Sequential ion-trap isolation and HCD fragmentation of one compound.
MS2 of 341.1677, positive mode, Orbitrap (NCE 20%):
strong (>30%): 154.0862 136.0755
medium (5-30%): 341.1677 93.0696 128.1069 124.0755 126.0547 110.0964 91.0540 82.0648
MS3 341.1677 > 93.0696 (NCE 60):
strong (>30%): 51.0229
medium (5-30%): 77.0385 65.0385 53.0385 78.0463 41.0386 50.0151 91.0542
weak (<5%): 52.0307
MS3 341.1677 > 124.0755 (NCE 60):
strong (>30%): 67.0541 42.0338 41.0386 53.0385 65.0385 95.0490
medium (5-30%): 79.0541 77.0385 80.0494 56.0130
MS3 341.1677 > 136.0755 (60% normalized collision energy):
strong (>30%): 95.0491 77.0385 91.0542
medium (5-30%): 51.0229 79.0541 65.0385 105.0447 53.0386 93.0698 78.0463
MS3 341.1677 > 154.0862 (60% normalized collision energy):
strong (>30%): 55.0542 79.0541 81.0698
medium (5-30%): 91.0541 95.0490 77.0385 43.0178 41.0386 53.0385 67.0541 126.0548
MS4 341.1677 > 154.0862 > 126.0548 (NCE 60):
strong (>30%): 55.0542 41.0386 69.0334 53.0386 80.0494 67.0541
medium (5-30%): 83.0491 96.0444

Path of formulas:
C17H23F2N2O3+ -(C10H14F2N2O3)-> C7H9+
C17H23F2N2O3+ -(C10H13F2NO2)-> C7H10NO+
C17H23F2N2O3+ -(C9H13F2NO2)-> C8H10NO+
C17H23F2N2O3+ -(C9H11F2NO)-> C8H12NO2+ -(C2H4)-> C6H8NO2+
Give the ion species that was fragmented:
[M+H]+
Which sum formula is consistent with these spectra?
C17H22F2N2O3
Predicted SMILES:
CC(COc1ccc(F)cc1F)NC(=O)N1CCC2(CCO2)CC1
